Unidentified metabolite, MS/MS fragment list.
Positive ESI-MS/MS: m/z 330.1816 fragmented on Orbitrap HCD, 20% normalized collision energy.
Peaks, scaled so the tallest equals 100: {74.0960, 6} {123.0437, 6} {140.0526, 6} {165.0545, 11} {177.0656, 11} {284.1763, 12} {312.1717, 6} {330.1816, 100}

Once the [M+H]+ adduct is accounted for, M = 330.1816 - 1.0073 = 329.1743 Da.
Candidate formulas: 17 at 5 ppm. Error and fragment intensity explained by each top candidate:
C18H23N3O3 +1.2 ppm, 89%
C15H24FN3O4 -2.3 ppm, 70%
C14H27F3NO2P +3.6 ppm, 71%
C12H24N7O2P +4.3 ppm, 89%
Tied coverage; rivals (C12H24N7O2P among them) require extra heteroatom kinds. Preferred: C18H23N3O3, +1.2 ppm, RDBE 9.
Working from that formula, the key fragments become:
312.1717 C18H22N3O2+, loss of water (H2O)
284.1763 C17H22N3O+, loss of formic acid (or H2O + CO) (CH2O2)
165.0545 C9H9O3+, loss of C9H15N3
123.0437 C7H7O2+, loss of C11H17N3O
Result: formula C18H23N3O3, SMILES Cc1cccc2nc(C(=O)N3CCCC(C(C)(C)C(=O)O)C3)cn12
